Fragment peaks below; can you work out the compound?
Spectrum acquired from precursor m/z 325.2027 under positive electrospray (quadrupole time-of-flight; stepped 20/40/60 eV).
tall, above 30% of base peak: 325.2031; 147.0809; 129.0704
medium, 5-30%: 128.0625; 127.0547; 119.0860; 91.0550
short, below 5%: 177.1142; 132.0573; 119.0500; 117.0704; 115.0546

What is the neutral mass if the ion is [M+H]+? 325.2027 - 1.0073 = 324.1954 Da.
Q: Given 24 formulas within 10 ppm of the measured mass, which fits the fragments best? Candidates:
C19H24N4O +1.3 ppm, 100%
C16H25FN4O2 -2.3 ppm, 96%
C17H29N2O2P -3.8 ppm, 95%
C16H28N4OS -9.1 ppm, 96%
C19H29FOS +9.6 ppm, 95%
Assigned: C19H24N4O; ppm error +1.3; rings + double bonds 10.
My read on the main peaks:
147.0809 C10H11O+, loss of C9H14N4
129.0704 C10H9+, loss of C9H16N4O
128.0625 C10H8+, loss of C9H17N4O
127.0547 C10H7+, loss of C9H18N4O
91.0550 C7H7+, loss of C12H18N4O; benzyl/tropylium
Suggested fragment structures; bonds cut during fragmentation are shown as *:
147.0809 *C(=O)c1ccccc1CCC
91.0550 *Cc1ccccc1*
Result: 3-(cyclopropylmethyl)-7-(2-propylbenzoyl)-5H,6H,7H,8H-[1,2,4]triazolo[4,3-a]pyrazine | C19H24N4O | CCCc1ccccc1C(=O)N1CCn2c(CC3CC3)nnc2C1
